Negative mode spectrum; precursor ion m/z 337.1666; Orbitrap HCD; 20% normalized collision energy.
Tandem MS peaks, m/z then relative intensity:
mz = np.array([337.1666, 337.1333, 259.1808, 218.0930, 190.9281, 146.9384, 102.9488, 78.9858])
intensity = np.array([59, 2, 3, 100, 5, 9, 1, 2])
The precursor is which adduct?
[M-H]-
Chemical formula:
C19H22N4O2
Compound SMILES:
Cc1ccc(N2CC(C(=O)Nc3c4c(nn3C)CCC4)CC2=O)cc1
